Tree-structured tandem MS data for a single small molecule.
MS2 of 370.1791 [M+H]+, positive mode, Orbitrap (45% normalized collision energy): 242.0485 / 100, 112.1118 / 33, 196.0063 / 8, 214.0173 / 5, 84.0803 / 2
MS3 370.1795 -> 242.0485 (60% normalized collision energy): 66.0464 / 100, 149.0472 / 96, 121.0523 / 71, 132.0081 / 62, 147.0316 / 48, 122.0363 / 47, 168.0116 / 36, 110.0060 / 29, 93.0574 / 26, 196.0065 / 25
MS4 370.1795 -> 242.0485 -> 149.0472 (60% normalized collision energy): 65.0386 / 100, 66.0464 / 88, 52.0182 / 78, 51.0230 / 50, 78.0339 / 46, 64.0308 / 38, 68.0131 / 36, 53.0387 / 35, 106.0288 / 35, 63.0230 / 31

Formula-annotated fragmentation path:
C17H28N3O4S+ -(C7H16N2)-> C10H12NO4S+ -(C2H5O2S)-> C8H7NO2+
Formula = C17H27N3O4S
Name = amisulpride
Smiles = CCN1CCCC1CNC(=O)c1cc(S(=O)(=O)CC)c(N)cc1OC
